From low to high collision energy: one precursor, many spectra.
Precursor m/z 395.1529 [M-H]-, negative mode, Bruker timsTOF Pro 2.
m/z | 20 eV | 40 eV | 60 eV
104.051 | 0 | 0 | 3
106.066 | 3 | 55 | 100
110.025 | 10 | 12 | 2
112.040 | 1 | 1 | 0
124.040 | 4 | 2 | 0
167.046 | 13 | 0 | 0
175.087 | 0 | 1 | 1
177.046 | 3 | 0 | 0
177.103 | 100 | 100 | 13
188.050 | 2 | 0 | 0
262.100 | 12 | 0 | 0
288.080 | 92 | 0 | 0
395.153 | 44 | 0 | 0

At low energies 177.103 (C10H13N2O-) dominates the spectrum; 106.066 (C7H8N-) does so at high energies.
Fragment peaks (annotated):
288.080 C14H11FN3O3-, 262.100 C13H13FN3O2-, 177.103 C10H13N2O-, 110.025 C5H4NO2-, 106.066 C7H8N-
Based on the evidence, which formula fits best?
C21H21FN4O3
Name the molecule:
3-[3-(4-fluorophenyl)-1,2,4-oxadiazol-5-yl]-N-methyl-N-{[(4-methylphenyl)carbamoyl]methyl}propanamide
Annotation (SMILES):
Cc1ccc(NC(=O)CN(C)C(=O)CCc2nc(-c3ccc(F)cc3)no2)cc1
